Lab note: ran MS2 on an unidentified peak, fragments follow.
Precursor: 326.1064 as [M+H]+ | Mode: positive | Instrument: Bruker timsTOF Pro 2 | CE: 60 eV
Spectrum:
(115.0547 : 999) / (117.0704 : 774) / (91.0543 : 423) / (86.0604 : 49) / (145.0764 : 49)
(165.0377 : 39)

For [M+H]+ the neutral molecule weighs 326.1064 - 1.0073 = 325.0991.
Taking C15H19NO5S from the 57 candidates at 10 ppm (+2.2 ppm error, RDBE 7).
Candidate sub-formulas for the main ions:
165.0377 C9H9OS+, loss of C6H11NO4
117.0704 C9H9+, loss of C6H11NO5S
115.0547 C9H7+, loss of C6H13NO5S
91.0543 C7H7+, loss of C8H13NO5S; benzyl/tropylium
86.0604 C4H8NO+, loss of C11H12O4S
Record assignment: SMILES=O1CCN(S(=O)(=O)c2ccc3c(c2)CCC3)C(CC(=O)O)C1; formula=C15H19NO5S
Any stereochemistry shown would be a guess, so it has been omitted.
